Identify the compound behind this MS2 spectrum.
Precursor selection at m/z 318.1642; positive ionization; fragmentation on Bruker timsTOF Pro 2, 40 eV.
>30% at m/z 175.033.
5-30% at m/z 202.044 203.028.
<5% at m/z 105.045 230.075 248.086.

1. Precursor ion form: [M+H]+
2. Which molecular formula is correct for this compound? C17H23N3OS
3. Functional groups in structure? amide; pyridine; thiazole
4. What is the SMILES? CCN(C(=O)Cc1csc(-c2ccccn2)n1)C(C)C(C)C
5. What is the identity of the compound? N-ethyl-N-(3-methylbutan-2-yl)-2-[2-(pyridin-2-yl)-1,3-thiazol-4-yl]acetamide
